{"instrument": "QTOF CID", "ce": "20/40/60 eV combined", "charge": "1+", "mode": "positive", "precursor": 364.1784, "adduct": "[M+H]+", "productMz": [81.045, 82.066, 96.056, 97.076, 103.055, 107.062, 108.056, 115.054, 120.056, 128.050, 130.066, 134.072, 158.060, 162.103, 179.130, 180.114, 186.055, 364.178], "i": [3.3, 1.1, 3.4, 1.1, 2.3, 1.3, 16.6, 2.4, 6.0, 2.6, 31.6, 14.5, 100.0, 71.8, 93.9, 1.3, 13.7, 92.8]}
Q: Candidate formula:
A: C20H21N5O2
Q: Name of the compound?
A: 2-(2-oxo-1,2-dihydroquinolin-3-yl)-N-[1-(pyridazin-3-yl)piperidin-3-yl]acetamide
Q: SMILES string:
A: O=C(Cc1cc2ccccc2[nH]c1=O)NC1CCCN(c2cccnn2)C1
